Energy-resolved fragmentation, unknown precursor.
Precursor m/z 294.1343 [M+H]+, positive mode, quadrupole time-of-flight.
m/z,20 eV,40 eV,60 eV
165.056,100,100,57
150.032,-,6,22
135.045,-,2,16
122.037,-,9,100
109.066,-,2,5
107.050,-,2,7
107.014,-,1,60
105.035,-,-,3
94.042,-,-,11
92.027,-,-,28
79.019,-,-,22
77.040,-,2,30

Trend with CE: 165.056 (C9H9O3+) dominant early, 122.037 (C7H6O2+) dominant late.
Fragments	165.056 C9H9O3+; 135.045 C8H7O2+; 122.037 C7H6O2+; 94.042 C6H6O+; 92.027 C6H4O+; 79.019 C5H3O+; 77.040 C6H5+
Formula	C15H19NO5
Smiles	COc1ccc(C(=O)N2CCCCC2C(=O)O)c(OC)c1
Name	1-(2,4-dimethoxybenzoyl)piperidine-2-carboxylic acid
